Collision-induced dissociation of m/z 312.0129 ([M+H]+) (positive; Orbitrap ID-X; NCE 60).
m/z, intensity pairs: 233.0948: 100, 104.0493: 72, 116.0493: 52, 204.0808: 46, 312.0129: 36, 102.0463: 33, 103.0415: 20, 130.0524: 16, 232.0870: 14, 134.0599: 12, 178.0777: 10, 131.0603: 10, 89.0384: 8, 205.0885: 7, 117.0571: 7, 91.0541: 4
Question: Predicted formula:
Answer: C15H10BrN3
Question: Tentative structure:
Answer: Brc1ccc(-c2nc3n(n2)Cc2ccccc2-3)cc1
